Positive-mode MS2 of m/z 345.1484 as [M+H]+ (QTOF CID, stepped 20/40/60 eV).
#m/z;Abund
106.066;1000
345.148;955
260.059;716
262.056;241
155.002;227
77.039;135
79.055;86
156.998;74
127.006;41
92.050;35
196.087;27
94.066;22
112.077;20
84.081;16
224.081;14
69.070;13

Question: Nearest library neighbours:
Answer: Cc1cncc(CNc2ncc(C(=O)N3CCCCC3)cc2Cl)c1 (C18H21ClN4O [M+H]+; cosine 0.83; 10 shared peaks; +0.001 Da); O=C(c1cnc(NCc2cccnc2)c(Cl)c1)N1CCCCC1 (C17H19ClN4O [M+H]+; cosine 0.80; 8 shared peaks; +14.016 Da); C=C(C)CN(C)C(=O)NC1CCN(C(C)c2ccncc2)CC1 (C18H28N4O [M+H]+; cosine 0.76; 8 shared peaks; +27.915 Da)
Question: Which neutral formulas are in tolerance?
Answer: C18H21ClN4O (+2.1 ppm), C8H19ClF2N10O (+3.3 ppm), C15H25ClN4OS (-7.7 ppm), C9H22F2N8S2 (+10.0 ppm); 70 CHNOPSFCl formulas within 10 ppm
Question: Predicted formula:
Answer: C18H21ClN4O
Question: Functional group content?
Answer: amide, pyridine, piperidine, aryl chloride
Question: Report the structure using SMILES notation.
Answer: Cc1ccc(CNc2ncc(C(=O)N3CCCCC3)cc2Cl)cn1
